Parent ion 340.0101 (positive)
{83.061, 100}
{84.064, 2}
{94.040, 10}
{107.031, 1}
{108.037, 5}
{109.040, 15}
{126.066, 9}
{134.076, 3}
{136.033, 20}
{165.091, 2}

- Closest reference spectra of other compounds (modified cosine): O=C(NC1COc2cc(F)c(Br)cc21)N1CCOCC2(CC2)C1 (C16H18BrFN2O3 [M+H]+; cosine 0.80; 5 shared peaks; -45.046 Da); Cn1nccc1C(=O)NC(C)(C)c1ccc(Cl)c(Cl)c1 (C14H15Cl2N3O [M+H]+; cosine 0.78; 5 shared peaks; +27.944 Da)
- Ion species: [M+H]+
- What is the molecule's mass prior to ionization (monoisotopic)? 339.0019
- Which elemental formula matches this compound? C13H11BrFN3O2
- Note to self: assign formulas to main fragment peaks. 109.040 C5H5N2O+, 94.040 C4H4N3+, 83.061 C4H7N2+
- Total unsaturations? 9
- Functional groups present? amide; benzene ring; pyrazole; aryl fluoride; aryl bromide
- Structure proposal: Cn1nccc1C(=O)NC1COc2cc(F)c(Br)cc21
- Annotated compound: N-(5-bromo-6-fluoro-2,3-dihydro-1-benzofuran-3-yl)-1-methyl-1H-pyrazole-5-carboxamide
- MS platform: Bruker timsTOF Pro 2
- Collision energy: 60 eV
- Collision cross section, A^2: 176.1
